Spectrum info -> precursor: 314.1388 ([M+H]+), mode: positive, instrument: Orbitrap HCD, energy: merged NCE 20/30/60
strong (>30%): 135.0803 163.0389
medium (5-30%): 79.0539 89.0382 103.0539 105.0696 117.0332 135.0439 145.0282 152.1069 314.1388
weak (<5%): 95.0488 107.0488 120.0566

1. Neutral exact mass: 313.1314
2. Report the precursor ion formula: C18H20NO4+
3. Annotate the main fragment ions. 163.0389 C9H7O3+; 135.0803 C9H11O+; 135.0439 C8H7O2+; 117.0332 C8H5O+; 105.0696 C8H9+
4. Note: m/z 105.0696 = C8H9+
5. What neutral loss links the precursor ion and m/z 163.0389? C9H13NO
6. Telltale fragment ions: 163.0389 = caffeoyl acylium, 107.0488 = hydroxybenzyl
7. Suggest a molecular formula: C18H19NO4
8. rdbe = 10
9. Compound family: Benzenoids > Phenols
10. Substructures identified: amide; phenol; methoxy; benzene ring
11. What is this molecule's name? N-Caffeoyl O-methyltyramine
12. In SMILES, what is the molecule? COc1ccc(CCNC(=O)C=Cc2ccc(O)c(O)c2)cc1
